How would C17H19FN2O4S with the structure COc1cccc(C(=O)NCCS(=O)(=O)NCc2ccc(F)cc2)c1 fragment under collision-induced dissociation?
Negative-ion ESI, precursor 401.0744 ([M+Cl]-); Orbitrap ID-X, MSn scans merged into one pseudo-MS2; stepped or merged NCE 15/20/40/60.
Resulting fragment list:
41.9984 [0.335](CNO-)  63.9623 [0.599](O2S-)  64.9701 [1.000](HO2S-)  78.9858 [0.214](CH3O2S-)  79.9573 [0.163](O3S-)  94.9808 [0.162]  95.0302 [0.120](C6H4F-)  150.0560 [0.890](C8H8NO2-)  170.0081 [0.077](C7H5FNOS-)  188.0186 [0.531](C7H7FNO2S-)  242.0491 [0.969](C10H12NO4S-)  365.0975 [0.874](C17H18FN2O4S-)
